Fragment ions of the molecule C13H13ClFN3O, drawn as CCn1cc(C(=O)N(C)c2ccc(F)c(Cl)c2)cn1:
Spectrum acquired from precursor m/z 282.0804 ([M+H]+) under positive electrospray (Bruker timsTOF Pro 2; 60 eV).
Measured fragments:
95.024/100% (C4H3N2O+), 123.053/10%, 122.040/5% (C7H5FN+), 68.013/5%, 158.017/4% (C7H6ClFN+), 129.998/3% (C6H4ClF+), 128.991/3% (C6H3ClF+)
Collision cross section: 160.2
